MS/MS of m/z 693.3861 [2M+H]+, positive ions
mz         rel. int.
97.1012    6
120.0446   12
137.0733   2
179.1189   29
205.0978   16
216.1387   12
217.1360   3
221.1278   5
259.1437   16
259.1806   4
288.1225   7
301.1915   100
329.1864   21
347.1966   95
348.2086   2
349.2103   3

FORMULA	C19H26N2O4
FRAGMENTS	329.1864 C19H25N2O3+, 301.1915 C18H25N2O2+, 205.0978 C11H13N2O2+, 179.1189 C10H15N2O+, 120.0446 C7H6NO+
SMILES	C1CCCCC1(CC(=O)Nc1ccc(C(=O)NC(C)C)cc1)C(=O)O
INSTRUMENT	Bruker timsTOF Pro 2
COLLISION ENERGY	60 eV
CCS	260.4
